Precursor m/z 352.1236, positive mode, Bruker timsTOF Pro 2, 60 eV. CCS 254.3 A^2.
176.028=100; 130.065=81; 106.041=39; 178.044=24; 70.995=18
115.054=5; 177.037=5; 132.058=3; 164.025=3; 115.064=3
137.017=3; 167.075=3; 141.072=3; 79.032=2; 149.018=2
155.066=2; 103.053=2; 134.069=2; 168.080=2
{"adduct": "[M+H]+", "neutral_mass": "351.1154", "candidate_formulas": "C18H17N5OS (+2.7 ppm), C14H23ClFN3O2S (-5.8 ppm), C16H27Cl2NOS (-7.7 ppm); 78 CHNOPSFCl formulas within 10 ppm", "formula": "C18H17N5OS", "groups": "amide, tertiary amine, benzene ring, thiazole, pyrimidine", "smiles": "NC(=O)C1Cc2ccccc2CN1Cc1csc(-c2ncccn2)n1"}
